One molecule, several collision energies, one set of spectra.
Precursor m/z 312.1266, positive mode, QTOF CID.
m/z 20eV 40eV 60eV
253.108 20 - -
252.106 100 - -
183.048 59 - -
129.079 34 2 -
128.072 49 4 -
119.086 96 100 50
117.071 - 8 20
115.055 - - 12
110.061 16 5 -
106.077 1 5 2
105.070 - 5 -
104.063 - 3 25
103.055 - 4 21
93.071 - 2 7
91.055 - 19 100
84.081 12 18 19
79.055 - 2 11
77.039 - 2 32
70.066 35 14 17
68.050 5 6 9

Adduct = [M+H]+
Fragments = 252.106 C13H18NO2S+; 183.048 C9H11O2S+; 129.079 C6H11NO2+; 128.072 C6H10NO2+; 119.086 C9H11+; 117.071 C9H9+; 110.061 C6H8NO+; 104.063 C8H8+
Formula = C15H21NO4S
Smiles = c1c(C)cc(C)c(S(=O)(=O)N(CCC(=O)O)C2CC2)c1C
